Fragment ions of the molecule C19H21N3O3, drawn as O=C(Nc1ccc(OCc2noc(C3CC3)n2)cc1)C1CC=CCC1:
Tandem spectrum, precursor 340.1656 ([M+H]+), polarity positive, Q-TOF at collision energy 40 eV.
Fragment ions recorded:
[69.0342:0.16]
[77.0392:0.07]
[79.0551:0.21]
[81.0706:0.85]
[94.0659:0.19]
[95.0608:0.09]
[108.0450:0.09]
[109.0529:0.11]
[119.0610:0.12]
[122.0608:0.18]
[123.0561:0.68]
[135.0560:0.21]
[136.0877:0.07]
[147.0561:0.50]
[162.0670:0.90]
[163.0509:0.22]
[164.0826:1.00]
[165.0668:0.08]
[230.0933:0.24]
[272.1401:0.21]
Ion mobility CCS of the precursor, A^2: 192.2
